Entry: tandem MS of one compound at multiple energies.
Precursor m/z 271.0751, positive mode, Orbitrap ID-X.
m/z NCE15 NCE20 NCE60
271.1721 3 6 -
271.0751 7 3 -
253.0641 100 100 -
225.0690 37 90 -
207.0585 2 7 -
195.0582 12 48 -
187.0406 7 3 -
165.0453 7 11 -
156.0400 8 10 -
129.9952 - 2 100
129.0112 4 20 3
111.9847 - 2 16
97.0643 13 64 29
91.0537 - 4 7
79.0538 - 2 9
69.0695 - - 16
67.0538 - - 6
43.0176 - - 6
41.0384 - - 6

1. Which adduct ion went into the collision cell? [M+H]+
2. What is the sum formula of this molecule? C11H14N2O4S
3. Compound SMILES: O=C(NCC1(C(=O)O)CCOCC1)c1cscn1
